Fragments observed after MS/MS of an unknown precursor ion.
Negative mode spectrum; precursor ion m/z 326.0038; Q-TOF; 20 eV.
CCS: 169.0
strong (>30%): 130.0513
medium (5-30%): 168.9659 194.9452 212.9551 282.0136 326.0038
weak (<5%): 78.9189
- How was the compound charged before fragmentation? [M-H]-
- What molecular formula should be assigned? C13H14BrNO4
- Identified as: 4-[2-(3-bromophenyl)acetyl]morpholine-3-carboxylic acid
- Putative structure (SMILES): O=C(O)C1COCCN1C(=O)Cc1cccc(Br)c1
